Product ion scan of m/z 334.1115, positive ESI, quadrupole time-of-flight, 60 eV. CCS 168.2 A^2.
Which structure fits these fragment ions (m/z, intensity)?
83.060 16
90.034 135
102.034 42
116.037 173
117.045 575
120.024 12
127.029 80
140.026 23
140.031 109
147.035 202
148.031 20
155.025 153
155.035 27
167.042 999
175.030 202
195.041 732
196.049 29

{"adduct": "[M+H]+", "neutral_mass": "333.1037", "candidate_formulas": "C10H25ClN3O3PS (-0.2 ppm), C15H13F2N5O2 (+1.5 ppm), C10H20FNO10 (-8.7 ppm); 68 CHNOPSFCl formulas within 10 ppm", "formula": "C15H13F2N5O2", "smiles": "O=C1CCC(c2noc(-c3cccc4[nH]c(C(F)F)nc34)n2)CN1"}
